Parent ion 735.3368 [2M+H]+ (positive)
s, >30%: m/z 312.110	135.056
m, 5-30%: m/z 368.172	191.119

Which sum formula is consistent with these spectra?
C19H21N5O3
Deduce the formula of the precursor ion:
C38H43N10O6+
Compound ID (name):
1-tert-butyl-5-cyclopropyl-N-[4-(5-oxo-4,5-dihydro-1,2,4-oxadiazol-3-yl)phenyl]-1H-pyrazole-3-carboxamide
Structure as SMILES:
CC(C)(C)n1nc(C(=O)Nc2ccc(-c3noc(=O)[nH]3)cc2)cc1C1CC1
Instrument:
Bruker timsTOF Pro 2
Energy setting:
40 eV
Collision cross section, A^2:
242.5
